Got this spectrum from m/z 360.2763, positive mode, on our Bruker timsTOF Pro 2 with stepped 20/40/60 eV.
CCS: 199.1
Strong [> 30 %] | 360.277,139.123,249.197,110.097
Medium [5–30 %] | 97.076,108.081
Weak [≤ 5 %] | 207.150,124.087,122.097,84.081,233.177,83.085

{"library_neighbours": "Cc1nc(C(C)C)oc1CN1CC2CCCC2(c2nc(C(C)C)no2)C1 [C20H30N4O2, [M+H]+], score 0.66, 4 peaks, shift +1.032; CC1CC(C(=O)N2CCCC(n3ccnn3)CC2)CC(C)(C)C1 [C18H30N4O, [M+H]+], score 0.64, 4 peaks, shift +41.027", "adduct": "[M+H]+", "formula": "C20H33N5O", "diagnostic_ions": "84.081 = tetrahydropyridinium (piperidine type)", "smiles": "O=C(CCC1(C)CC1)N1CC2CCCC(C1)N2Cc1n[nH]c(C(C)C)n1"}
